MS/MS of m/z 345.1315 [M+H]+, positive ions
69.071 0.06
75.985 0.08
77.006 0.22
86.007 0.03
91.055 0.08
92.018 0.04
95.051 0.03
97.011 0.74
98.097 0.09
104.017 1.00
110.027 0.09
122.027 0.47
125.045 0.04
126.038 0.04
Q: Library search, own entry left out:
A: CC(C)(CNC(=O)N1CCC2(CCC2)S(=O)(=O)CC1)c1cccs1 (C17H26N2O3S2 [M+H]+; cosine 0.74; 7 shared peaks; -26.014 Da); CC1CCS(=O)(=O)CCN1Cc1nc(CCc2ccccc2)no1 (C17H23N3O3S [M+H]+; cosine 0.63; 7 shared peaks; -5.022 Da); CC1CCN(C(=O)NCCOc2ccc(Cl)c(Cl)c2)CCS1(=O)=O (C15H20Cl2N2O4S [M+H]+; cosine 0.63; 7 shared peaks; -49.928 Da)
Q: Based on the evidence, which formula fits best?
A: C15H24N2O3S2
Q: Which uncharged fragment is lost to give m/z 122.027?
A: C12H17NOS
Q: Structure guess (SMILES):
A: CC(Cc1cccs1)NC(=O)N1CCC(C)(C)S(=O)(=O)CC1
Q: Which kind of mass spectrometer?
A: Bruker timsTOF Pro 2
Q: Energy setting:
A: 60 eV
